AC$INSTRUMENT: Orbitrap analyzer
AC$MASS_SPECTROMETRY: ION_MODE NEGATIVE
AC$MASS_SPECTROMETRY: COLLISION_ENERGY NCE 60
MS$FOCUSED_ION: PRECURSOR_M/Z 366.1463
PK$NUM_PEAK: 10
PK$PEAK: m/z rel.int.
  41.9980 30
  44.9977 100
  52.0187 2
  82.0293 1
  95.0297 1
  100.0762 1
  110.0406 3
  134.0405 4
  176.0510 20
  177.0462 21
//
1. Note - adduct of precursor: [M+HCOO]-
2. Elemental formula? C16H20FN3O3
3. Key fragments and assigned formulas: 134.0405 C8H5FN-; 110.0406 C6H5FN-; 41.9980 CNO-
4. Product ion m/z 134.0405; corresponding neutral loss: C9H16N2O5
5. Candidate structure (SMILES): O=C(NC1CC(=O)N(c2cccc(F)c2)C1)N1CCC(O)CC1
